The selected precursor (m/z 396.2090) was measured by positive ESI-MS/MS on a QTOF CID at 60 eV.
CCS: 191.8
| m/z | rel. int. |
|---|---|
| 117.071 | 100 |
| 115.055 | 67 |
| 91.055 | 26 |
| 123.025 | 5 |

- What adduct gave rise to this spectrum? [M+H]+
- Formula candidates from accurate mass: C14H29N5O8 (+0.3 ppm), C23H26FN3O2 (+2.1 ppm), C15H31ClFN7S (-4.3 ppm); 66 CHNOPSFCl formulas within 10 ppm
- Anyone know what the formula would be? C23H26FN3O2
- Determine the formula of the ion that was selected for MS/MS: C23H27FN3O2+
- Structure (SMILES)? O=C(NCCC(=O)N1CCN(CC=Cc2ccccc2)CC1)c1ccc(F)cc1
- Identify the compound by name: 4-fluoro-N-{3-oxo-3-[4-(3-phenylprop-2-en-1-yl)piperazin-1-yl]propyl}benzamide
